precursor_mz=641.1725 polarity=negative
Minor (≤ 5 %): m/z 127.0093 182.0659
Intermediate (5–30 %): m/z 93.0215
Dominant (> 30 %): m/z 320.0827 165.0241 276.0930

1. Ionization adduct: [2M-H]-
2. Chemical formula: C13H15N5O3S
3. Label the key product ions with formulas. 276.0930 C12H14N5OS-; 165.0241 C6H5N4S-
4. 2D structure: Cc1nc(-c2nnc[nH]2)sc1C(=O)N1CCCCC1C(=O)O
5. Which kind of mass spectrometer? Bruker timsTOF Pro 2
6. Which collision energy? stepped 20/40/60 eV
7. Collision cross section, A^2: 231.4
